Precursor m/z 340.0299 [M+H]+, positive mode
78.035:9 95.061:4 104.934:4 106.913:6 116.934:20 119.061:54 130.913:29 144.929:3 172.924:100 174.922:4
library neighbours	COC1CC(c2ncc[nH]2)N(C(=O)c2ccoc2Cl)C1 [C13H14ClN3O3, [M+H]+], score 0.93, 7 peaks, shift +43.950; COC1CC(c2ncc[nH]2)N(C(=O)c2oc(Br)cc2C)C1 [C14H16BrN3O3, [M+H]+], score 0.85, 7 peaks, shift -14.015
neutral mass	339.0219
formula	C13H14BrN3O3
groups	amide, methoxy, pyrrolidine, furan, imidazole, aryl bromide
name	2-[(4R)-1-(2-bromofuran-3-carbonyl)-4-methoxypyrrolidin-2-yl]-1H-imidazole
smiles	C1C(OC)CC(c2ncc[nH]2)N1C(=O)c1ccoc1Br
instrument	Bruker timsTOF Pro 2
collision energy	60 eV
ccs	162.9
